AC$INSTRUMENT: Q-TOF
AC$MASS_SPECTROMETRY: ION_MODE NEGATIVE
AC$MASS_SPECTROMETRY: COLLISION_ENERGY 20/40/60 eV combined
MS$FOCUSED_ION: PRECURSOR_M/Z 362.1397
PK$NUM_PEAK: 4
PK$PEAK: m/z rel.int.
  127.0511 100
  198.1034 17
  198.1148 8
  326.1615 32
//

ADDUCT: [M+Cl]-
NEUTRAL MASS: 327.1695
CANDIDATE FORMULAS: C17H21N5O2 (+2.4 ppm), C12H21F4N5O (+6.3 ppm), C11H26ClN5O4 (+9.1 ppm), C14H22F5N3 (-9.4 ppm); 31 CHNOPSFCl formulas within 10 ppm
FORMULA: C17H21N5O2
PRECURSOR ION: C17H21ClN5O2-
NEUTRAL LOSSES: ClH (hydrogen chloride) to 326.1615
SMILES: CCNC(=O)CNC(=O)Nc1c2c(nn1-c1ccccc1)CCC2
NAME: N-ethyl-2-[({2-phenyl-2H,4H,5H,6H-cyclopenta[c]pyrazol-3-yl}carbamoyl)amino]acetamide
